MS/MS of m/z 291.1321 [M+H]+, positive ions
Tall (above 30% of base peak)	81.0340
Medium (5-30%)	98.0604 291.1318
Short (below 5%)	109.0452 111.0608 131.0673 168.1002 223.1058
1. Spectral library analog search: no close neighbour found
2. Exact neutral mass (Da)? 290.1242
3. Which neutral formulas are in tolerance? C6H17F3N8S (-0.3 ppm), C14H21F2O2P (+0.3 ppm), C13H17F3N2O2 (+2.1 ppm), C12H22ClF3O2 (-4.2 ppm); 27 CHNOPSFCl formulas within 10 ppm
4. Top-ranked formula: C13H17F3N2O2
5. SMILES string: O=C(NCc1ccco1)NC1CCCC(C(F)(F)F)C1
6. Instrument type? Bruker timsTOF Pro 2
7. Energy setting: 20/40/60 eV combined
8. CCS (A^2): 164.6
